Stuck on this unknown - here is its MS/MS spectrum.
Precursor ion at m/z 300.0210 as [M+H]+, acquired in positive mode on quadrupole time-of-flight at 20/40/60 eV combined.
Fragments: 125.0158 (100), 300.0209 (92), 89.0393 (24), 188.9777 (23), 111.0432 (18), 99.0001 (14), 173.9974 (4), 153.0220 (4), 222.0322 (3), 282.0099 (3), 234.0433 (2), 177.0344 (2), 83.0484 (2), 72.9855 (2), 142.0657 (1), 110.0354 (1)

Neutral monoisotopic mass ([M+H]+): 300.0210 - 1.0073 = 299.0137 Da
61 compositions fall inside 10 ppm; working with C11H10ClN3O3S (+2.0 ppm; RDBE 8).
MS2 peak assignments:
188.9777 C7H6ClO2S+, loss of C4H5N3O
173.9974 C4H4N3O3S+, loss of C7H7Cl
125.0158 C7H6Cl+, loss of C4H5N3O3S; chlorobenzyl
89.0393 C7H5+, loss of C4H6ClN3O3S
Result: 4-chloro-N-(6-hydroxypyridazin-3-yl)-2-methylbenzene-1-sulfonamide | C11H10ClN3O3S | c1(Cl)ccc(S(=O)(=O)Nc2ccc(O)nn2)c(C)c1
